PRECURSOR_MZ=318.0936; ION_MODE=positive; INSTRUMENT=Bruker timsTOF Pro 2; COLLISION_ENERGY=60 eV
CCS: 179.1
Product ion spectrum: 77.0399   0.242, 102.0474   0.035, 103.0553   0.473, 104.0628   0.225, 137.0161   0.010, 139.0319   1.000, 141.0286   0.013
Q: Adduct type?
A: [M+H]+
Q: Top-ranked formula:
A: C14H20ClNO3S
Q: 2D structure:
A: Cc1cc(Cl)ccc1CNCC1(O)CCS(=O)(=O)CC1
